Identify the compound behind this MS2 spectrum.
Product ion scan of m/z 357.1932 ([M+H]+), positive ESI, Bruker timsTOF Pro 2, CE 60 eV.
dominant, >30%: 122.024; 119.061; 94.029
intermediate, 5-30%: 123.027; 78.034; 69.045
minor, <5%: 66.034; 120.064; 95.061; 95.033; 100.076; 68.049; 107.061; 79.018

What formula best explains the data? C19H24N4O3
Which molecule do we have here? 2-(cyclopentyloxy)-5-[(4R)-2-(1H-imidazol-2-yl)-4-methoxypyrrolidine-1-carbonyl]pyridine
Structure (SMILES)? COC1CC(c2ncc[nH]2)N(C(=O)c2ccc(OC3CCCC3)nc2)C1
